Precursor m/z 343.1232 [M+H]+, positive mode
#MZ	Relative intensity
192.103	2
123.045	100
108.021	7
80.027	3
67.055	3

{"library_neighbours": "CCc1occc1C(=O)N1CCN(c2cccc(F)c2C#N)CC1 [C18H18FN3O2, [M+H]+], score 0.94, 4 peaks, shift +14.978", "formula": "C17H18N4O2S", "smiles": "CCc1ccc(C(=O)N2CCN(c3nc4cccnc4s3)CC2)o1", "instrument": "Bruker timsTOF Pro 2", "collision_energy": "60 eV", "ccs": "178.1"}
